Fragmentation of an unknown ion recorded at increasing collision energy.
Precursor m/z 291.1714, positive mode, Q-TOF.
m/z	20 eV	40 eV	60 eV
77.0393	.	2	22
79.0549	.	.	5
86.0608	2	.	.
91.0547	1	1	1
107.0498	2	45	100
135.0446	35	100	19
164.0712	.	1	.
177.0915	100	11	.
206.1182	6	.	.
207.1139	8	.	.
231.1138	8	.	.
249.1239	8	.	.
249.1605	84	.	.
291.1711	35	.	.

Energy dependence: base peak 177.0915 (C11H13O2+) at low CE -> 107.0498 (C7H7O+) at high CE.
Adduct: [M+H]+
Formula: C16H22N2O3
Smiles: CC(C)OC(=O)c1ccc(CN2CCNC(=O)CC2)cc1
Name: propan-2-yl 4-[(5-oxo-1,4-diazepan-1-yl)methyl]benzoate
